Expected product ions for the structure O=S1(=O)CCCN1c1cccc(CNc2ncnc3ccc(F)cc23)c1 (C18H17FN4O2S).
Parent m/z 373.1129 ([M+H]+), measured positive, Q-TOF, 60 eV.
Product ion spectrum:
- MAJOR, 30-100%: 91.0546 / 118.0656
- MODERATE, 5-30%: 117.0576 / 128.0619 / 130.0664 / 131.0731 / 210.0589
- MINOR, 0-5%: 65.0391 / 77.0389 / 79.0540 / 103.0548 / 117.0700 / 127.0543 / 129.0696 / 144.0812
CCS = 179.0
